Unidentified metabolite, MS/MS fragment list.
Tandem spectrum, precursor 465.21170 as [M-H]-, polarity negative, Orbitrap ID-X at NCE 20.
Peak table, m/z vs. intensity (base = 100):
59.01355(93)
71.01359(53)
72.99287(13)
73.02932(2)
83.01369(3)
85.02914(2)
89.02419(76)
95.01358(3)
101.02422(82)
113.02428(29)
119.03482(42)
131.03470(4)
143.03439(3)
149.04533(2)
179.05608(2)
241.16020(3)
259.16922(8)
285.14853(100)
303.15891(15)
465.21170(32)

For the [M-H]- case the neutral comes to 465.21170 + 1.0073 = 466.2190 Da.
5 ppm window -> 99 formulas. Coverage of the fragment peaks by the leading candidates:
C25H35FO5S +0.1 ppm, 100%
C17H31FN6O8 +0.5 ppm, 100%
C18H35N4O8P -0.6 ppm, 99%
C19H35ClN4O7 -1.0 ppm, 99%
C24H34O9 -2.8 ppm, 100%
Tied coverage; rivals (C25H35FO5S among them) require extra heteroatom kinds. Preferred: C24H34O9, -2.8 ppm, RDBE 8.
Assigned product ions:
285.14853 C18H21O3-, loss of a hexose (C6H12O6)
101.02422 C4H5O3-, loss of C20H28O6
89.02419 C3H5O3-, loss of C21H28O6
71.01359 C3H3O2-, loss of C21H30O7
59.01355 C2H3O2-, loss of C22H30O7; acetate or sugar cross-ring ion
Fragments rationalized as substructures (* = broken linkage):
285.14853 *c1cc(CC=C(C)C)c(C(O)C(=O)O)c(CC=C(C)C)c1
101.02422 *C(O)C(O)C(*)CO
71.01359 *C(O)C(*)CO
In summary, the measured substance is CC(C)=CCc1cc(OC2OC(CO)C(O)C(O)C2O)cc(CC=C(C)C)c1C(O)C(=O)O, of composition C24H34O9.
